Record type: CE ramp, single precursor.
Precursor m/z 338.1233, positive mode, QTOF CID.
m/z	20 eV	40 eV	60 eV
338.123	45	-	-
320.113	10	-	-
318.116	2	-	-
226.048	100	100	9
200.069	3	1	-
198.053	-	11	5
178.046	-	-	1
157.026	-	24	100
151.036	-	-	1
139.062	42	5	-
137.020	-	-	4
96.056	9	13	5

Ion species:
[M+H]+
Annotated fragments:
320.113 C15H13F3N5+; 226.048 C11H7F3NO+; 198.053 C10H7F3N+; 139.062 C5H7N4O+; 96.056 C4H6N3+
What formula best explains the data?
C15H14F3N5O
Best-matching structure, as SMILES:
Cn1c(C(=O)NCCc2nnc[nH]2)cc2cc(C(F)(F)F)ccc21
